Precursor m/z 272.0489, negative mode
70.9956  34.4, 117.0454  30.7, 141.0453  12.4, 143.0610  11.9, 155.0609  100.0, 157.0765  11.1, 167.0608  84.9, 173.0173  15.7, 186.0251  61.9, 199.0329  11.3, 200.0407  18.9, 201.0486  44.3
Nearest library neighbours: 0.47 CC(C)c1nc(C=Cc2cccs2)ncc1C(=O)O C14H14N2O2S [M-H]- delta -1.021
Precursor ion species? [M-H]-
Calculate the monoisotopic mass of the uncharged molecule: 273.0572
Assigned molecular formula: C13H11N3O2S
Ion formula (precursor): C13H10N3O2S-
Give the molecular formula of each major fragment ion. 199.0329 C11H7N2S-; 143.0610 C9H7N2-; 141.0453 C9H5N2-; 117.0454 C7H5N2-
DBE: 10
Write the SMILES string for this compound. Cc1ncsc1-c1nc2ccccc2n1CC(=O)O
MS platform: Orbitrap ID-X
CE: NCE 60%
